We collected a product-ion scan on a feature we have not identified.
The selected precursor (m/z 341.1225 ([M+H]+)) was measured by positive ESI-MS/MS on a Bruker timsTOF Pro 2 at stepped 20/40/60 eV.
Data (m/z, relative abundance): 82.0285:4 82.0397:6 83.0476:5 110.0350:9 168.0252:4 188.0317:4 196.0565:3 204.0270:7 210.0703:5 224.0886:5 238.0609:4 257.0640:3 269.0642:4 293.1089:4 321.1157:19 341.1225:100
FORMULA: C15H15F3N4O2
SMILES: Cn1nncc1C(=O)N1CC(C)(C)Oc2ccc(C(F)(F)F)cc21
